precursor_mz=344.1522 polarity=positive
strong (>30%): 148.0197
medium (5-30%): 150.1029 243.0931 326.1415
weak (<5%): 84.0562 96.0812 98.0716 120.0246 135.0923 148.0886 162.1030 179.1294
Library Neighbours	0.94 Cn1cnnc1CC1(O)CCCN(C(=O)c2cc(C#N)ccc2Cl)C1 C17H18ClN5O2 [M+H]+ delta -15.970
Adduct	[M+H]+
Formula	C17H18FN5O2
Fragments	326.1415 C17H17FN5O+; 243.0931 C14H12FN2O+; 162.1030 C9H12N3+; 150.1029 C8H12N3+; 148.0197 C8H3FNO+
Smiles	Cn1cnnc1CC1(O)CCCN(C(=O)c2ccc(F)c(C#N)c2)C1
Name	2-fluoro-5-{3-hydroxy-3-[(4-methyl-4H-1,2,4-triazol-3-yl)methyl]piperidine-1-carbonyl}benzonitrile
Instrument	Bruker timsTOF Pro 2
Collision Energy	40 eV
Ccs	183.3
